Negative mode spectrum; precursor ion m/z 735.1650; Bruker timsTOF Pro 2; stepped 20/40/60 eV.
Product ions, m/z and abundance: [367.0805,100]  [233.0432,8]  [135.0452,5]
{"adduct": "[2M-H]-", "neutral_mass": "368.0864", "formula": "C16H20N2O4S2", "fragments": "135.0452 C8H7O2-", "smiles": "n1c(C(C)(C)C)csc1CNS(=O)(=O)Cc1ccc(C(=O)O)cc1", "name": "4-({[(4-tert-butyl-1,3-thiazol-2-yl)methyl]sulfamoyl}methyl)benzoic acid"}
